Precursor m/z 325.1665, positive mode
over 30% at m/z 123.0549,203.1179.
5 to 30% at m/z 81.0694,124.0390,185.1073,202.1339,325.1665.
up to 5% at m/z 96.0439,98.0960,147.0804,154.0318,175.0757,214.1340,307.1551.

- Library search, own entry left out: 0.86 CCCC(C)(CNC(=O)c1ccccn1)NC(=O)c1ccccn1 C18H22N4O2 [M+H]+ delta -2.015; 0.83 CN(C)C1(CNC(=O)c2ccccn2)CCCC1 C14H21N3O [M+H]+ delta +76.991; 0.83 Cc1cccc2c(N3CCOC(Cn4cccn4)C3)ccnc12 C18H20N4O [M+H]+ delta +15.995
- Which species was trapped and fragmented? [M+H]+
- Computed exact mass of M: 324.1586
- Molecular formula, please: C18H20N4O2
- Predicted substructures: amide; pyridine
- What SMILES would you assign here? O=C(NC1CCCCC1NC(=O)c1ccccn1)c1ccccn1
- MS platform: Orbitrap ID-X
- Energy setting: 30% (normalized)
